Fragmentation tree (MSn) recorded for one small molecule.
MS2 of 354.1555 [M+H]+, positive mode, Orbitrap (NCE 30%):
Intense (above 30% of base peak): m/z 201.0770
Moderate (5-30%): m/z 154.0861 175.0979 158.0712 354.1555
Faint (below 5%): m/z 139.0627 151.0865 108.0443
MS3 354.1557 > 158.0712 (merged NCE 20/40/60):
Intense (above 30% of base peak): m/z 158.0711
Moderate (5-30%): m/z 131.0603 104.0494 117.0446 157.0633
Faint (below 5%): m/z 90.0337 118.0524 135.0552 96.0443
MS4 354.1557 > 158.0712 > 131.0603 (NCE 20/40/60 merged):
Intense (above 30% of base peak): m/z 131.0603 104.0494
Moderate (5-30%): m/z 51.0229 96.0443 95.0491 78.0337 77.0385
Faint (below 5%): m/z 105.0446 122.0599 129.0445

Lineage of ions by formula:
C18H20N5O3+ -(C9H12N2O3)-> C9H8N3+ -(CHN)-> C8H7N2+
{"formula": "C18H19N5O3", "smiles": "COc1ccc(OC)c(NC(=O)NCc2cccnc2-n2ccnc2)c1"}
